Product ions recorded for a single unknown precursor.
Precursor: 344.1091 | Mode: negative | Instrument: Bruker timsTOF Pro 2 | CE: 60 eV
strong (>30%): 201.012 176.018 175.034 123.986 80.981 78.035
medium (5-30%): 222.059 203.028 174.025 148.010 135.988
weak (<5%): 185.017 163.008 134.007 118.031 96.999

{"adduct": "[M-H]-", "neutral_mass": "345.1147", "precursor_ion": "C17H18N3O3S-", "fragments": "222.059 C11H12NO2S-, 203.028 C10H7N2OS-, 201.012 C10H5N2OS-, 176.018 C9H6NOS-, 175.034 C9H7N2S-, 123.986 C5H2NOS-, 80.981 C4HS-, 78.035 C5H4N-", "formula": "C17H19N3O3S", "rdbe": "10", "groups": "amide, pyridine, morpholine, thiophene", "smiles": "CC1CN(C(=O)c2sccc2NC(=O)c2ccncc2)CC(C)O1"}
